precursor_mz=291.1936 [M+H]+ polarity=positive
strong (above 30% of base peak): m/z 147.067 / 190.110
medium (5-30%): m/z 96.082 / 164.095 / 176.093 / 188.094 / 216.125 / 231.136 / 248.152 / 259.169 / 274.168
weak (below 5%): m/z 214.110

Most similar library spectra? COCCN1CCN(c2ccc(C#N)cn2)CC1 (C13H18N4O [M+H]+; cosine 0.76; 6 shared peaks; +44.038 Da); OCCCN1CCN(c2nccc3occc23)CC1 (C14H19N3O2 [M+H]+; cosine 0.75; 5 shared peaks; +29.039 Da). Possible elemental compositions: C14H22N6O (+2.8 ppm), C12H27N4O2P (-2.9 ppm), C14H30N2S2 (+4.4 ppm), C16H28F2S (-5.7 ppm), C16H31ClS (+9.7 ppm); 13 CHNOPSFCl formulas within 10 ppm. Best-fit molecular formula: C14H22N6O. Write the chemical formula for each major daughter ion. 190.110 C9H12N5+; 164.095 C7H10N5+; 147.067 C7H7N4+. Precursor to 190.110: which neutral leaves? C5H11NO. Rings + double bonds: 7. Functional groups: methoxy, secondary amine, piperazine, pyrazole, pyrimidine. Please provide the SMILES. COCCC1CNCCN1c1nc(C)nc2c1cnn2C. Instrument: Bruker timsTOF Pro 2. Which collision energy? 40 eV. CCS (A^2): 165.2.
